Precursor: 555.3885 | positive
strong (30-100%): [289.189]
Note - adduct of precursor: [2M+Na]+
Give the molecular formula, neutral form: C15H26N2O2
Which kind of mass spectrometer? Bruker timsTOF Pro 2
CE: stepped 20/40/60 eV
CCS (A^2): 243.9
